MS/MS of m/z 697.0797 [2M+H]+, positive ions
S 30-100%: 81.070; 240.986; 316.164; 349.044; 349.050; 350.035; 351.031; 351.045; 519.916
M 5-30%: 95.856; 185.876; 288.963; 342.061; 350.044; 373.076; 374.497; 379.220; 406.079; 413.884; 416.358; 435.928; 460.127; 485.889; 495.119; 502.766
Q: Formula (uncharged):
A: C13H17ClN2O3S2
Q: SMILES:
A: O=C(NCCNS(=O)(=O)c1ccc(Cl)s1)C1CC1C1CC1
Q: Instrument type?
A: Bruker timsTOF Pro 2
Q: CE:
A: 40 eV
Q: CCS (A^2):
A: 243.8
